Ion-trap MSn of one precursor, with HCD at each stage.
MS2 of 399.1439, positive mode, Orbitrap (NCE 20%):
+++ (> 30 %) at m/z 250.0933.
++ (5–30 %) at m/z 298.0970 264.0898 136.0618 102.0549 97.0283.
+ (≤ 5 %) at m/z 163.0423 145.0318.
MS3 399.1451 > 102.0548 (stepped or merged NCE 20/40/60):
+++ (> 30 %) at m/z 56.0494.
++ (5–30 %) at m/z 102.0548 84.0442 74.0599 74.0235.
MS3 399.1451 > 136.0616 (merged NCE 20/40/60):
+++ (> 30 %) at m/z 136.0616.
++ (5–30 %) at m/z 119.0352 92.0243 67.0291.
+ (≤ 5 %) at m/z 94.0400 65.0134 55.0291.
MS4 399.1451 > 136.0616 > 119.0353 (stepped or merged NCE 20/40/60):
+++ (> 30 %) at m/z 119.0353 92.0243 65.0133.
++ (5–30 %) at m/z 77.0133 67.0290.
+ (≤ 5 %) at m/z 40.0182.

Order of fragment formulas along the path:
C15H23N6O5S+ -(C11H15N5O3S)-> C4H8NO2+
C15H23N6O5S+ -(C10H17NO5S)-> C5H6N5+ -(H3N)-> C5H3N4+
Ion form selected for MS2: [M]+. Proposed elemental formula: C15H23N6O5S+. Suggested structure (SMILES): C[S+](CCC(N)C(=O)O)CC1OC(n2cnc3c(N)ncnc32)C(O)C1O. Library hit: S-adenosyl-L-methionine.
